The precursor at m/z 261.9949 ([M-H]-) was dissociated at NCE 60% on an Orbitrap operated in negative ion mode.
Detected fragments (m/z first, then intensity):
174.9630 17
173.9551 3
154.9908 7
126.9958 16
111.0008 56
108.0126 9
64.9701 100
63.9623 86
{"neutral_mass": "263.0019", "fragments": "174.9630 C6H4ClO2S-; 126.9958 C6H4ClO-; 111.0008 C6H4Cl-; 64.9701 HO2S-; 63.9623 O2S-", "formula": "C9H10ClNO4S", "groups": "carboxylic acid; sulfonamide; benzene ring; aryl chloride", "smiles": "CN(C)S(=O)(=O)c1ccc(C(=O)O)cc1Cl"}
